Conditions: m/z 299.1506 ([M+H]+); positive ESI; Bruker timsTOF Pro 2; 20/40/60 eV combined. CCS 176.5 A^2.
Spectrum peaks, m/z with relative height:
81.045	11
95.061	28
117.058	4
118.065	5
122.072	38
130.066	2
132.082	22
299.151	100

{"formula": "C16H18N4O2", "groups": "amide, alcohol, aniline nitrogen, benzene ring, pyrimidine", "name": "{1-[6-methyl-2-(methylamino)pyrimidine-4-carbonyl]-2,3-dihydro-1H-indol-3-yl}methanol", "smiles": "CNc1nc(C)cc(C(=O)N2CC(CO)c3ccccc32)n1"}
